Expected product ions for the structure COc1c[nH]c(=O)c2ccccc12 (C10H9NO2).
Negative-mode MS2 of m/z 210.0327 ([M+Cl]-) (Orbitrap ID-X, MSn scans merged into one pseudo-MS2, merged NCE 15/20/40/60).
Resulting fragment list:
m/z & norm. int. % & annotation \\
131.038 & 3 & C8H5NO- \\
159.032 & 100 & C9H5NO2- \\
174.056 & 28 & C10H8NO2- \\
